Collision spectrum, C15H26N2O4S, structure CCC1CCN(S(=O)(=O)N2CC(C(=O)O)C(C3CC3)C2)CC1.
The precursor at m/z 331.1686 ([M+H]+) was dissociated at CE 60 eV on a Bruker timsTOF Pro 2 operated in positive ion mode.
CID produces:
120.081 , 0.12 = C8H10N+
114.128 , 0.13 = C7H16N+
112.113 , 1.00 = C7H14N+
110.097 , 0.29 = C7H12N+
108.082 , 0.14 = C7H10N+
98.097 , 0.70 = C6H12N+
94.066 , 0.22 = C6H8N+
93.058 , 0.16 = C6H7N+
91.055 , 0.26 = C7H7+
84.082 , 0.51 = C5H10N+
83.087 , 0.09 = C6H11+
82.066 , 0.25 = C5H8N+
81.071 , 0.33 = C6H9+
80.050 , 0.24 = C5H6N+
79.055 , 0.49 = C6H7+
77.040 , 0.43 = C6H5+
70.066 , 0.41 = C4H8N+
68.051 , 0.12 = C4H6N+
67.055 , 0.10 = C5H7+
CCS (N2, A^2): 173.8
